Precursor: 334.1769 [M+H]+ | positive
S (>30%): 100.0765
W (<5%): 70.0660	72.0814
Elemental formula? C17H23N3O4. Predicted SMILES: N1(CC(=O)Nc2ccc(NC(=O)C3CCCO3)cc2)CCOCC1. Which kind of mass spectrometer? Bruker timsTOF Pro 2. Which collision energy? 60 eV. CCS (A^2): 190.2.
